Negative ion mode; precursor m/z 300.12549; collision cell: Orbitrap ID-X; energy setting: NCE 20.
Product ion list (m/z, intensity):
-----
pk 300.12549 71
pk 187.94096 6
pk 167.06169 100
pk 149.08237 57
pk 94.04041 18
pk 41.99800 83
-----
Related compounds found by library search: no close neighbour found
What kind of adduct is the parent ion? [M-H]-
Elemental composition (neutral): C15H16FN5O
Predicted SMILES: O=C(NCc1ccc(F)cc1)NC1CN(c2cnccn2)C1
